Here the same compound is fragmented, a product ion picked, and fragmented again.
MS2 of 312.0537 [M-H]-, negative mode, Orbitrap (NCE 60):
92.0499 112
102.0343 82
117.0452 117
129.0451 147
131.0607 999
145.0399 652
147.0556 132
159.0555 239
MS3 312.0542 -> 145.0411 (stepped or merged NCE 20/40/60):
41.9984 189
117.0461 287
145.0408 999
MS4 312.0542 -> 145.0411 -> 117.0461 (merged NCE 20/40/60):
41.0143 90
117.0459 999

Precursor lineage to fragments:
C16H11ClN3O2- -(C8H6ClNO)-> C8H5N2O- -(CO)-> C7H5N2-
formula: C16H12ClN3O2
smiles: O=C(Cn1c(=O)cnc2ccccc21)Nc1ccc(Cl)cc1
